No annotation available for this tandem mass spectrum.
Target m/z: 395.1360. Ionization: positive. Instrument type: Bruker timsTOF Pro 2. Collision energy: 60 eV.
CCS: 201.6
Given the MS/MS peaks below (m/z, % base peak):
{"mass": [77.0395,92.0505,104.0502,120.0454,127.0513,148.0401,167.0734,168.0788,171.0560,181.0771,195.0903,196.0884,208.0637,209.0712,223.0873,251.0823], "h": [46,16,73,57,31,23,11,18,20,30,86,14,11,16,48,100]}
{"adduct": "[M+H]+", "precursor_ion": "C20H19N4O5+", "formula": "C20H18N4O5", "groups": "ester; amide; urea; benzene ring; furan; pyrazole", "smiles": "N1CCN(C(=O)COC(=O)c2cn(-c3ccccc3)nc2-c2ccc(C)o2)C1=O"}
